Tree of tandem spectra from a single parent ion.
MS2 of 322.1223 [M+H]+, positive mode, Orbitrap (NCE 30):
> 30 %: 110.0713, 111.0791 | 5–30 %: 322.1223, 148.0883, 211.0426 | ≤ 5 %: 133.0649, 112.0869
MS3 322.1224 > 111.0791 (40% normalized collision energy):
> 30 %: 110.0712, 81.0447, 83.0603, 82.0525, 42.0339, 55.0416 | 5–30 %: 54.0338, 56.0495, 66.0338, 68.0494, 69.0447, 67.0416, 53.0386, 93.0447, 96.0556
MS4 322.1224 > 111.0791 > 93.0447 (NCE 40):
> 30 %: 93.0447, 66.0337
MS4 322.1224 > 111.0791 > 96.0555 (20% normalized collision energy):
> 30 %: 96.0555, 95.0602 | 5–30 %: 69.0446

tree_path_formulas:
C15H20N3O3S+ -(C10H11O3S)-> C5H9N3+ -(H4N)-> C5H5N2+
C15H20N3O3S+ -(C10H11O3S)-> C5H9N3+ -(CH3)-> C4H6N3+
What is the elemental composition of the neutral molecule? C15H19N3O3S
Please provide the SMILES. CN(c1ccn(C)n1)S(=O)(=O)c1ccc2c(c1)CC(C)(C)O2
